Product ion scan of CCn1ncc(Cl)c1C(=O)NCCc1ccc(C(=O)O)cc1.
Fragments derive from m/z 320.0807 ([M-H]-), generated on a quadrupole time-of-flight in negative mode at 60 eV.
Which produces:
mz_array: [100.9907, 73.9798, 72.9716]
intensity_array: [100, 12, 36]
annotation: ["C3H2ClN2-", null, null]
